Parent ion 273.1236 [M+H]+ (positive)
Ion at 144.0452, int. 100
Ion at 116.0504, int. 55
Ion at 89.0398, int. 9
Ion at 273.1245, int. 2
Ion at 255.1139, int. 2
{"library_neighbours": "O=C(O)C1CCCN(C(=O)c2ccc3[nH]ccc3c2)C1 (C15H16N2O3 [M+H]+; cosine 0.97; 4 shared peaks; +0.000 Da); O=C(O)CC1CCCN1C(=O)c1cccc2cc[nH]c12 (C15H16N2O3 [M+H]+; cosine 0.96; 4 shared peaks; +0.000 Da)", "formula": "C15H16N2O3", "fragments": "144.0452 C9H6NO+; 116.0504 C8H6N+", "smiles": "O=C(O)CC1CCCN1C(=O)c1ccc2[nH]ccc2c1", "instrument": "Bruker timsTOF Pro 2", "collision_energy": "20/40/60 eV combined", "ccs": "161.9"}
